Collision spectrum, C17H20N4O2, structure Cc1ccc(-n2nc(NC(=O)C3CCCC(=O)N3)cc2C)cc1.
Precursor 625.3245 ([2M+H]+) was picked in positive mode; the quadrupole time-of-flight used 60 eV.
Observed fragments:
98.061 14 C5H8NO+
188.119 100 C11H14N3+
198.104 6 C12H12N3+
214.134 4 C13H16N3+
226.135 3 C14H16N3+
268.146 11 C16H18N3O+
313.167 24 C17H21N4O2+
Collision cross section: 291.6
